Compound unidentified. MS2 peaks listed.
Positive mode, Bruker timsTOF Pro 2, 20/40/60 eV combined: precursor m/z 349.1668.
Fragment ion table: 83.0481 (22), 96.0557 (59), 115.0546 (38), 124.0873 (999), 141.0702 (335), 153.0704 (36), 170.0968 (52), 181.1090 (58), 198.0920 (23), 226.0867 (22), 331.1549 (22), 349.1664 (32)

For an [M+H]+ ion, the uncharged species has mass 349.1668 - 1.0073 = 348.1595 Da.
Mass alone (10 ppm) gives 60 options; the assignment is C20H20N4O2, error +2.6 ppm, RDBE 13.
Annotated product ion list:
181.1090 C8H13N4O+, loss of C12H8O
170.0968 C12H12N+, loss of C8H9N3O2
153.0704 C12H9+, loss of C8H12N4O2
141.0702 C11H9+, loss of C9H12N4O2
124.0873 C6H10N3+, loss of C14H11NO2
96.0557 C4H6N3+, loss of C16H15NO2
Fragments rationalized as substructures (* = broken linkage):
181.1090 *NCC(=O)Nc1cc(C2CC2)n[nH]1
141.0702 *Cc1cccc2ccccc12
124.0873 *Nc1cc(C2CC2)n[nH]1
All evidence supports C20H20N4O2 with the connectivity O=C(Cc1cccc2ccccc12)NCC(=O)Nc1cc(C2CC2)n[nH]1.
